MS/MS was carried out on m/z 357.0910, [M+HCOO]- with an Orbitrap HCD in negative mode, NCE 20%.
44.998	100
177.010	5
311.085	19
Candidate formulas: C17H16N2O2S (-1.4 ppm), C12H19F2O5P (-3.3 ppm), C13H19ClF2O4 (-3.8 ppm); 29 CHNOPSFCl formulas within 5 ppm. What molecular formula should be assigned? C17H16N2O2S. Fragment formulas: 311.085 C17H15N2O2S-. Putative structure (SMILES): Cc1cc(C(=O)NCc2ccnc(-c3ccsc3)c2)c(C)o1.
